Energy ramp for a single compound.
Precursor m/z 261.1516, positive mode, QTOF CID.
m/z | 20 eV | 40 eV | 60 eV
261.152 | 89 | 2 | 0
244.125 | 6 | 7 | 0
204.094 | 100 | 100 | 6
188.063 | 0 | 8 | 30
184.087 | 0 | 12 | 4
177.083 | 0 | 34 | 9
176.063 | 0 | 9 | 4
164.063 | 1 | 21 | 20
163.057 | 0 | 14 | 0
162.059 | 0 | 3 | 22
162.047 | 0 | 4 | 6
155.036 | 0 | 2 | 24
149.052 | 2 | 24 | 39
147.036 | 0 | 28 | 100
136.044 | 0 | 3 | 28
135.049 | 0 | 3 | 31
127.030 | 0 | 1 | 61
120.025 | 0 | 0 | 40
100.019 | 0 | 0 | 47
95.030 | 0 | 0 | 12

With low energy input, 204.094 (C11H11FN3+) is the prominent product ion; with high energy input, 147.036 (C8H4FN2+) is.
1. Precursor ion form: [M+H]+
2. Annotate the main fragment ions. 204.094 C11H11FN3+, 188.063 C10H7FN3+, 184.087 C11H10N3+, 164.063 C8H7FN3+, 149.052 C8H6FN2+, 147.036 C8H4FN2+, 127.030 C8H3N2+
3. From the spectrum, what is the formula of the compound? C14H17FN4
4. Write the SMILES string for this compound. CC1CN(c2ncnc3cccc(F)c23)CC(C)N1
